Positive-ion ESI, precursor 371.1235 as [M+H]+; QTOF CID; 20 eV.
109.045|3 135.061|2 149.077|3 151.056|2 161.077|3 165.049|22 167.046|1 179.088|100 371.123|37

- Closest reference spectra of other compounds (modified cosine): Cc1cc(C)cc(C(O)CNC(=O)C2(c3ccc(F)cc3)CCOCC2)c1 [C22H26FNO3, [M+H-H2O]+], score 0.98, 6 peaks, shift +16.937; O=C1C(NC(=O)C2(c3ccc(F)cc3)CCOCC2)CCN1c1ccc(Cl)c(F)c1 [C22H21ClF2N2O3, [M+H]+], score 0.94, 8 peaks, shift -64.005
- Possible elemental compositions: C8H22F3N6O3PS (-0.4 ppm), C11H20ClFN6O5 (-1.5 ppm), C21H23O2PS (+1.6 ppm), C20H19FN2O2S (+3.0 ppm), C17H23O7P (-5.2 ppm); 121 CHNOPSFCl formulas within 10 ppm
- Based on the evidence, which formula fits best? C20H19FN2O2S
- Can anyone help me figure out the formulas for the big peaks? 179.088 C11H12FO+, 149.077 C10H10F+, 109.045 C7H6F+
- What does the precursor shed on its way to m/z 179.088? C9H8N2OS
- Name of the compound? N-(1,3-benzothiazol-2-yl)-4-(4-fluorophenyl)-N-methyloxane-4-carboxamide
- Canonical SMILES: CN(C(=O)C1(c2ccc(F)cc2)CCOCC1)c1nc2ccccc2s1
